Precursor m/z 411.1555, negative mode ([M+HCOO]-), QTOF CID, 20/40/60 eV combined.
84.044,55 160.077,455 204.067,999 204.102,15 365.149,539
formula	C21H22N2O4
rdbe	12
smiles	CC(NC(=O)COC(=O)c1cccc(N2CCCC2=O)c1)c1ccccc1
name	[(1-phenylethyl)carbamoyl]methyl 3-(2-oxopyrrolidin-1-yl)benzoate
